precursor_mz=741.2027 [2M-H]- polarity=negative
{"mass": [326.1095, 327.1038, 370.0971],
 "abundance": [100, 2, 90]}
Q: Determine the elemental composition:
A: C17H17N5O3S
Q: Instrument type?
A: Bruker timsTOF Pro 2
Q: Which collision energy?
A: 20 eV
Q: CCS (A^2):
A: 251.2
